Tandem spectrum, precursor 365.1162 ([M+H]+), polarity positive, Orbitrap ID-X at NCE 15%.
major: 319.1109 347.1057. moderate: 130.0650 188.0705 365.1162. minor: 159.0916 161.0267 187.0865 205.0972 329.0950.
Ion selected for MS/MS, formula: C17H21N2O5S+. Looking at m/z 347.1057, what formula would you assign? C17H19N2O4S+. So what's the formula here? C17H20N2O5S. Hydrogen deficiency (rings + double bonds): 9. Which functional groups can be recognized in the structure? carboxylic acid, amide, benzene ring, indole. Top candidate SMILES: O=C(CC1CCS(=O)(=O)C1)NC(Cc1c[nH]c2ccccc12)C(=O)O.
